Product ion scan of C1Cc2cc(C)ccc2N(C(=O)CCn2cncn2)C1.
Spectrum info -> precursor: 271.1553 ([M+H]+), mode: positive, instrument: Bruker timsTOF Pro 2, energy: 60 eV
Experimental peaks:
mz_array: [77.039, 91.055, 103.055, 116.050, 117.058, 118.065, 128.050, 128.062, 129.070, 130.066, 131.073, 141.058, 144.081, 146.061, 146.097, 156.081]
intensity_array: [11, 35, 8, 21, 23, 12, 9, 14, 18, 55, 68, 8, 18, 100, 14, 12]
assignment: ["C6H5+", "C7H7+", "C8H7+", "C8H6N+", "C8H7N+", "C8H8N+", "C9H6N+", "C10H8+", "C10H9+", "C9H8N+", "C9H9N+", "C10H7N+", "C10H10N+", "C9H8NO+", "C10H12N+", "C11H10N+"]
CCS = 169.7
